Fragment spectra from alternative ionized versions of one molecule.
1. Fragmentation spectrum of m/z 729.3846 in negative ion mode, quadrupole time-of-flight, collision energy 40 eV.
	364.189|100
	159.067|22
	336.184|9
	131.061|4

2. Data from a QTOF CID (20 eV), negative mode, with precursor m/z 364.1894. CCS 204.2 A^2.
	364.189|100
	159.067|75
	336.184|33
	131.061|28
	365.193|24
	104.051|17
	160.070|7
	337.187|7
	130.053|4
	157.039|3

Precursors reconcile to 365.1959 from 729.3846 as [2M-H]-; 365.1967 from 364.1894 as [M-H]-.
1. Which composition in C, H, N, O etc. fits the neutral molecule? C19H23N7O
2. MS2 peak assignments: from the [M-H]- precursor, 159.067 C8H7N4-; 131.061 C8H7N2-; 130.053 C8H6N2-; 104.051 C7H6N-
3. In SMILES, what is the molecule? c1cc(-n2cnnn2)ccc1CC(=O)Nc1cc(C2CCCCC2)nn1C
